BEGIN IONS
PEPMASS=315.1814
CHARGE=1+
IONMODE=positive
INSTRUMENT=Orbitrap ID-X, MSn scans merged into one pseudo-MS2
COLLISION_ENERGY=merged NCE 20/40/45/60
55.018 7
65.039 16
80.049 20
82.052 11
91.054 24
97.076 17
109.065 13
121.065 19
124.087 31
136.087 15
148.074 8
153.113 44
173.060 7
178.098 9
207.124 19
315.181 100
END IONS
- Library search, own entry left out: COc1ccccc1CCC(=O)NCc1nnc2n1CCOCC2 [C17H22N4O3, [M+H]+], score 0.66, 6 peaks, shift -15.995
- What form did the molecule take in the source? [M+H]+
- Give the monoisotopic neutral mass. 314.1743
- Which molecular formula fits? C17H22N4O2
- Structure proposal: Cc1cccc(OCCC(=O)Nc2cn[nH]c2C2CCNC2)c1
- Compound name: 3-(3-methylphenoxy)-N-[5-(pyrrolidin-3-yl)-1H-pyrazol-4-yl]propanamide
